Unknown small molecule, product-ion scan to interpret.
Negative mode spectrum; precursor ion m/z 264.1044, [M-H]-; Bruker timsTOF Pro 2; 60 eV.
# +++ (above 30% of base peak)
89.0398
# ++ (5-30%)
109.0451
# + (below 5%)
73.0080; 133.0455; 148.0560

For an [M-H]- ion, the uncharged species has mass 264.1044 + 1.0073 = 265.1117 Da.
10 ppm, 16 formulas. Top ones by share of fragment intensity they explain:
C14H16FNO3 +1.0 ppm, 100%
C7H16FN7OS -1.6 ppm, 98%
C8H17FN5O2P +4.9 ppm, 98%
C7H13F2N7O2 +6.8 ppm, 98%
C12H13F2N5 -8.4 ppm, 100%
C14H16FNO3 or C12H13F2N5? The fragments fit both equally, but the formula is C14H16FNO3 (+1.0 ppm, RDBE 7).
Fragments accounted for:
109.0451 C7H6F-, loss of C7H9NO3
89.0398 C7H5-, loss of C7H10FNO3
Possible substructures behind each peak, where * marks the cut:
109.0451 *c1ccc(C)c(F)c1
89.0398 *c1ccc(C)c(*)c1
Structure: Cc1ccc(C(=O)N(CC(=O)O)CC2CC2)cc1F (C14H16FNO3).
Heads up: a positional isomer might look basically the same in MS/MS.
